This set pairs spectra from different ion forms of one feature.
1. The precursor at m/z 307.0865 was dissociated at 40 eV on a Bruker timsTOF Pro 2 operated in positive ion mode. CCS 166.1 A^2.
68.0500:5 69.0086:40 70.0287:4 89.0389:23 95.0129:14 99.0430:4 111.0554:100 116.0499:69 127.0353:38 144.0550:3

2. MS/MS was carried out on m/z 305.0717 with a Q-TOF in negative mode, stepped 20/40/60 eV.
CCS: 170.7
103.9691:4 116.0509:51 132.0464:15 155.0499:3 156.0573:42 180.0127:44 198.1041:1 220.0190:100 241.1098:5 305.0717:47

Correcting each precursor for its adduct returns 306.0792 from 307.0865 as [M+H]+, 306.0790 from 305.0717 as [M-H]-.
- What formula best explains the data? C13H14N4O3S
- Major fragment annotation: from the [M-H]- precursor, 220.0190 C9H6N3O2S-; 180.0127 C8H6NO2S-; 116.0509 C8H6N-
- Which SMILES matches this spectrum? CCCc1nnc(NS(=O)(=O)c2cccc(C)c2C#N)o1
